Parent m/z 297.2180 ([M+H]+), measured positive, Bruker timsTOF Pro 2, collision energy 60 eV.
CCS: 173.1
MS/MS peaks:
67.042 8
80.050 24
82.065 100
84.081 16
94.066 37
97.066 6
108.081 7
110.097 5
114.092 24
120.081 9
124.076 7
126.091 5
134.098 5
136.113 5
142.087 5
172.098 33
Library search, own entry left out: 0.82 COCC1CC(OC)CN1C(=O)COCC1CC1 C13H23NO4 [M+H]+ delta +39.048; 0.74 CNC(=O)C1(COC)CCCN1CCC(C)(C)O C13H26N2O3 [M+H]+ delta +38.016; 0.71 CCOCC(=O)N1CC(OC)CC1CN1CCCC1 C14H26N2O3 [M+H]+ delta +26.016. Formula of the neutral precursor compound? C16H28N2O3. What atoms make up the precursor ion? C16H29N2O3+. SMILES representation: COC1CC(CN2CCCC2)N(C(=O)COCC2CC2)C1.
